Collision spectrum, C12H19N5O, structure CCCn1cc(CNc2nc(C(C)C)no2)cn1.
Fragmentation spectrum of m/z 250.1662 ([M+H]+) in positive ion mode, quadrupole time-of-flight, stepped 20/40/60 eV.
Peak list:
<peak mz="123.0925" i="1.00"/> [C7H11N2+] / <peak mz="81.0457" i="0.52"/> [C4H5N2+] / <peak mz="166.0982" i="0.14"/> / <peak mz="124.0513" i="0.09"/> [C5H6N3O+] / <peak mz="111.0923" i="0.04"/> [C6H11N2+] / <peak mz="250.1670" i="0.04"/> [C12H20N5O+] / <peak mz="69.0095" i="0.03"/> [C2HN2O+] / <peak mz="111.0558" i="0.02"/> [C5H7N2O+]
